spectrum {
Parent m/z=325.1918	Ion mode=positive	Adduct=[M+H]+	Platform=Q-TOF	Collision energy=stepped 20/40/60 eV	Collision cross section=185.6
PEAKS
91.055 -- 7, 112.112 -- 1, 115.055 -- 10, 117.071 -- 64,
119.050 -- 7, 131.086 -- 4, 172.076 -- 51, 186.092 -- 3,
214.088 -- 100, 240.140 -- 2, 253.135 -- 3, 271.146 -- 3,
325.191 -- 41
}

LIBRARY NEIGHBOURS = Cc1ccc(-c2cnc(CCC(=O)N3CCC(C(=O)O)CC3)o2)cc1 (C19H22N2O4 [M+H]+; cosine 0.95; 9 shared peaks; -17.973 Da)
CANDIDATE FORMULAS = C20H24N2O2 (+2.3 ppm), C10H25FN8OS (-3.3 ppm), C14H26F2N2O4 (-4.8 ppm), C13H29N2O5P (+9.6 ppm), C17H25F5 (-9.6 ppm); 27 CHNOPSFCl formulas within 10 ppm
FORMULA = C20H24N2O2
FRAGMENTS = 271.146 C16H19N2O2+; 214.088 C13H12NO2+; 172.076 C11H10NO+; 119.050 C8H7O+; 91.055 C7H7+
SMILES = Cc1ccc(-c2cnc(CCC(=O)N(CC3CC3)C3CC3)o2)cc1
